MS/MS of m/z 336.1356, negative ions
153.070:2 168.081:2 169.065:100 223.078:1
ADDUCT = [M-H]-
FORMULA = C19H19N3O3
SMILES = Cc1noc(CNC(=O)C(C)Oc2ccc(-c3ccccc3)cc2)n1
NAME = (2S)-2-{[1,1'-biphenyl]-4-yloxy}-N-[(3-methyl-1,2,4-oxadiazol-5-yl)methyl]propanamide
INSTRUMENT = Bruker timsTOF Pro 2
COLLISION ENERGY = 40 eV
CCS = 190.3
